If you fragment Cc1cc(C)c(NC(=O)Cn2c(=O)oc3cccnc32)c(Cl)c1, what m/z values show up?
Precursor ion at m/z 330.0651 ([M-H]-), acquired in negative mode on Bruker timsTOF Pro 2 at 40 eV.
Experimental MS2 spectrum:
[94.030]=0.03 [107.026]=0.02 [C5H3N2O-] [119.024]=0.19 [C6H3N2O-] [121.040]=1.00 [C6H5N2O-] [135.020]=0.60 [C6H3N2O2-] [149.036]=0.54 [C7H5N2O2-]
Collision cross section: 176.6
